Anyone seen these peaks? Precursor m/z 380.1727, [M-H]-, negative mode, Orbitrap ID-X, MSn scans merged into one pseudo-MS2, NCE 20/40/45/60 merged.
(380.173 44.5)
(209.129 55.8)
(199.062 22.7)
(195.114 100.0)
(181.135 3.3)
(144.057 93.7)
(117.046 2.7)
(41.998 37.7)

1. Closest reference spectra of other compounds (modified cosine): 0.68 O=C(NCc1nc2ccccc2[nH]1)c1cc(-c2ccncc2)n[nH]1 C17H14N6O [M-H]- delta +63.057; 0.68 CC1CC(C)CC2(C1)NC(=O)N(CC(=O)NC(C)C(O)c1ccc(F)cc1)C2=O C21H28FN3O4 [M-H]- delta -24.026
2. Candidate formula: C20H23N5O3
3. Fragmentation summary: 209.129 C11H17N2O2-, 199.062 C10H7N4O-, 195.114 C10H15N2O2-, 181.135 C10H17N2O-, 144.057 C8H6N3-, 41.998 CNO-
4. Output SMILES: CC1CC(C)CC2(C1)NC(=O)N(CC(=O)Nc1ccc3nccnc3c1)C2=O
